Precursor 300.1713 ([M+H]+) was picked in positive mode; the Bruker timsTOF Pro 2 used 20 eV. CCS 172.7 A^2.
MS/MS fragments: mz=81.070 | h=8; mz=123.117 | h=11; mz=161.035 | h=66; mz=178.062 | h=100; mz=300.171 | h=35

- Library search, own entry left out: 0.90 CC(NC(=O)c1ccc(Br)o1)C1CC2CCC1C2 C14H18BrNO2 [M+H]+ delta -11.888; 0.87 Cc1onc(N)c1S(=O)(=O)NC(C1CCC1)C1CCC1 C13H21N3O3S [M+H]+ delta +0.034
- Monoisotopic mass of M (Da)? 299.1634
- Based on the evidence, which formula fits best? C17H21N3O2
- Hydrogen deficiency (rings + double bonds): 9
- Connectivity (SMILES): O=C(NC1C2CCCC1CCC2)c1n[nH]c2ccc(O)cc12
- Which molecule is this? N-{bicyclo[3.3.1]nonan-9-yl}-5-hydroxy-1H-indazole-3-carboxamide
